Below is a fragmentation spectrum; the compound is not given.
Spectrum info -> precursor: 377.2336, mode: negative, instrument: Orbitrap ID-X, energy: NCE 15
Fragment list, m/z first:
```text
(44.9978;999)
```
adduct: [M+HCOO]-
formula: C21H32O3
smiles: C=CCCC=CC#CCCCCCCCCC1C(=O)OC(C)C1O
